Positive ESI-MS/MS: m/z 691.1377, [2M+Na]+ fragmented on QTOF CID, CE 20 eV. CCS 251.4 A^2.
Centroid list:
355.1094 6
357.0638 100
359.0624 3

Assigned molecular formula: C14H14N4O4S.
